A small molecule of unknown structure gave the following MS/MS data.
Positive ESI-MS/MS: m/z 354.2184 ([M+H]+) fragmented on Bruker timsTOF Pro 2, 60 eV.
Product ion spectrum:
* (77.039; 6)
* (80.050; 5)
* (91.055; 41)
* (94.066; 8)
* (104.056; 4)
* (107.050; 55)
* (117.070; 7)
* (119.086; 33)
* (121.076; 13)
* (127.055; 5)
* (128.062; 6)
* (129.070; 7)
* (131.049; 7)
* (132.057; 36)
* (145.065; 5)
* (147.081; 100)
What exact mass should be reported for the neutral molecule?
353.2103
Formula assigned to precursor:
C21H28N3O2+
Which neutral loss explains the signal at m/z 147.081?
C11H17N3O
Telltale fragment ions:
107.050 = hydroxybenzyl; 91.055 = benzyl/tropylium; 77.039 = phenyl
Write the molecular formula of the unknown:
C21H27N3O2
RDBE:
10
Which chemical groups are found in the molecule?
amide; benzene ring; pyrazole
Candidate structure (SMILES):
C(C)(C)Oc1ccc2c(c1)C(NC(=O)C1CC1c1cnn(C)c1)CCC2
